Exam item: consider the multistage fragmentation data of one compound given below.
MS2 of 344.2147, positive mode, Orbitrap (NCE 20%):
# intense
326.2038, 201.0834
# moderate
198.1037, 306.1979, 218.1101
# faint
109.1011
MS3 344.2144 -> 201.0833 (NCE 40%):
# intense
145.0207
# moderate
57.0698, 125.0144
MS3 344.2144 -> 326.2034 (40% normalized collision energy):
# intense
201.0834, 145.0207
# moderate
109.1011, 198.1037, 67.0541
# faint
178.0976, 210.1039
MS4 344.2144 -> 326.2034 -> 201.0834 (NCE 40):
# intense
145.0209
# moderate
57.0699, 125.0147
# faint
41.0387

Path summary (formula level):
C17H28F2N3O2+ -(C8H17NO)-> C9H11F2N2O+
C17H28F2N3O2+ -(H2O)-> C17H26F2N3O+ -(C8H15N)-> C9H11F2N2O+
adduct	[M+H]+
formula	C17H27F2N3O2
smiles	CC(C)Cn1ncc(C(=O)NCC2(O)CCCCCC2)c1C(F)F
